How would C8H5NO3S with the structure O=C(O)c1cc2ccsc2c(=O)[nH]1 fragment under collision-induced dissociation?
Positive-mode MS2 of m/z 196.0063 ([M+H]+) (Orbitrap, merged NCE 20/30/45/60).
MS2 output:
86.003 75
94.995 448
122.006 79
122.990 243
150.001 369
168.011 483
196.006 999
